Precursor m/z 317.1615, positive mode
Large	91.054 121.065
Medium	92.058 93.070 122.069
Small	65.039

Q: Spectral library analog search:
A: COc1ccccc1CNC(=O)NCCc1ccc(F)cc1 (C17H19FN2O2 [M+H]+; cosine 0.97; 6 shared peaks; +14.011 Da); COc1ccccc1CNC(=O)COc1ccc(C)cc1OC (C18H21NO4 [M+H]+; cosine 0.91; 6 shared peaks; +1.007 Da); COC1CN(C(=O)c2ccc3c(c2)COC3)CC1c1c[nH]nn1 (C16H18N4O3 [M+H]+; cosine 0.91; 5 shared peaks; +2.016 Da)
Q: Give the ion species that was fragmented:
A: [M+H]+
Q: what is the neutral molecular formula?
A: C16H20N4O3
Q: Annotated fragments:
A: 121.065 C8H9O+, 93.070 C7H9+, 91.054 C7H7+
Q: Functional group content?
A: amide; methoxy; benzene ring; pyrrolidine
Q: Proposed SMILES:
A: COc1ccccc1Cn1cc(C(=O)N2CCC(OC)C2)nn1
Q: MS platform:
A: Bruker timsTOF Pro 2
Q: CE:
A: 40 eV
Q: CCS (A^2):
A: 174.6
